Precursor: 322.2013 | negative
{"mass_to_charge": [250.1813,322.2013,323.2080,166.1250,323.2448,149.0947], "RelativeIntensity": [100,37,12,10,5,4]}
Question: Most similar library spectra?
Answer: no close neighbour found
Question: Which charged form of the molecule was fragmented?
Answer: [M-H]-
Question: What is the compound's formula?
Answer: C18H29NO4
Question: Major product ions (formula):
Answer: 250.1813 C15H24NO2-; 166.1250 C10H16NO-
Question: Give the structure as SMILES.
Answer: O=C(O)CCN(C(=O)C1CC1C1CCCCC1)C1CCOCC1
Question: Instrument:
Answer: Bruker timsTOF Pro 2
Question: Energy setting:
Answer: 20/40/60 eV combined
Question: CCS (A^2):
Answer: 195.5
